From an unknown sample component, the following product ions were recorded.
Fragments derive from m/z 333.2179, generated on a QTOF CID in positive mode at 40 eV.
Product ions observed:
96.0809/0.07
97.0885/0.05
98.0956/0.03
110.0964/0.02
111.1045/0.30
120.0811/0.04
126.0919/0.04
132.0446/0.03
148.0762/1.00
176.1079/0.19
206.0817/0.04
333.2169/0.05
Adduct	[M+H]+
Formula	C19H28N2O3
Groups	ester, amide, aniline nitrogen, benzene ring, piperidine
Smiles	CCN(CC)c1ccc(C(=O)OCC(=O)N2CCC(C)CC2)cc1
